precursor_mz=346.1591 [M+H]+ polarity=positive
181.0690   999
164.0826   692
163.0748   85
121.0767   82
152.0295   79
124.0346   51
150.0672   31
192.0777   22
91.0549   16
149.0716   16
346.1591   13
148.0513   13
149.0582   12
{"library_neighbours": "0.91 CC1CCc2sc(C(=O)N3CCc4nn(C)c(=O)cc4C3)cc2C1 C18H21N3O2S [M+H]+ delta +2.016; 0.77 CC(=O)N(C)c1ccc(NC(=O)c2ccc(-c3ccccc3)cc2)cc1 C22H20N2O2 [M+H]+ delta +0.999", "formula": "C18H23N3O2S", "smiles": "CCCc1sc(C(=O)N2CCc3nn(C)c(=O)cc3C2)cc1CC", "instrument": "Bruker timsTOF Pro 2", "collision_energy": "40 eV", "ccs": "192.1"}
